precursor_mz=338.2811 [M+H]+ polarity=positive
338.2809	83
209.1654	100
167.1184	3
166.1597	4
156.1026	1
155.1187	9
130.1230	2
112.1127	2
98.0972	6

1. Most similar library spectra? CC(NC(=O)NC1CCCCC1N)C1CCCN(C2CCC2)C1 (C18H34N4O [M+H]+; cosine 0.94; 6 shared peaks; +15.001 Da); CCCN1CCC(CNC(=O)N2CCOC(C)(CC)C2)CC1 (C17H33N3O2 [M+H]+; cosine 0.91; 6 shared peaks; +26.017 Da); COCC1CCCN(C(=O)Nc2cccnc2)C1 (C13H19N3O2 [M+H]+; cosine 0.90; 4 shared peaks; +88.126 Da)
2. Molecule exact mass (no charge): 337.2729
3. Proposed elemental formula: C19H35N3O2
4. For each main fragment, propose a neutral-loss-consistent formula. 209.1654 C12H21N2O+; 166.1597 C11H20N+; 155.1187 C8H15N2O+; 98.0972 C6H12N+
5. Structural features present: tertiary amine; urea; piperidine; morpholine
6. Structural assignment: CCC1(C)CN(C(=O)NC(C)C2CCCN(C3CCC3)C2)CCO1
7. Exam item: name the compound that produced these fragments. N-[1-(1-cyclobutylpiperidin-3-yl)ethyl]-2-ethyl-2-methylmorpholine-4-carboxamide
8. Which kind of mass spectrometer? Bruker timsTOF Pro 2
9. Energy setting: 20/40/60 eV combined
10. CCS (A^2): 190.1
